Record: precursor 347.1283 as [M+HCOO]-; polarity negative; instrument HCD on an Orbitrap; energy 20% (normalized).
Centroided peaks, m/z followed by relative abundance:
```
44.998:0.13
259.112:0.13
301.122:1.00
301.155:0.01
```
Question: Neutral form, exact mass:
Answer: 302.1300
Question: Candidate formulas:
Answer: C13H22N2O4S (+0.2 ppm), C11H16F2N6O2 (-0.6 ppm), C11H24FO6P (+2.1 ppm), C16H18F4O (+2.4 ppm), C8H17F3N6O3 (-4.4 ppm); 19 CHNOPSFCl formulas within 5 ppm
Question: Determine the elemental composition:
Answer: C13H22N2O4S
Question: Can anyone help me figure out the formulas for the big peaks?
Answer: 301.122 C13H21N2O4S-, 259.112 C11H19N2O3S-
Question: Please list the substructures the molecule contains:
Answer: amide, sulfone, piperidine
Question: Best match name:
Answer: 1-acetyl-N-[(1-methanesulfonylcyclopropyl)methyl]piperidine-2-carboxamide
Question: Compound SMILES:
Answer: CC(=O)N1CCCCC1C(=O)NCC1(S(C)(=O)=O)CC1
